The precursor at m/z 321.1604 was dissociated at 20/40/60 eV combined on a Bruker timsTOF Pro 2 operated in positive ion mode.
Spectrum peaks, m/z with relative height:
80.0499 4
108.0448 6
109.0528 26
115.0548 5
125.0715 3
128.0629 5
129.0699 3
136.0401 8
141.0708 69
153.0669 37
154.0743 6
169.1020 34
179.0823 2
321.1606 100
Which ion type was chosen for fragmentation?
[M+H]+
Formula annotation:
C20H20N2O2
Functional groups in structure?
amide, benzene ring, pyridine
In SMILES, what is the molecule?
CC(Cc1ccc2ccccc2c1)NC(=O)c1ccn(C)c(=O)c1
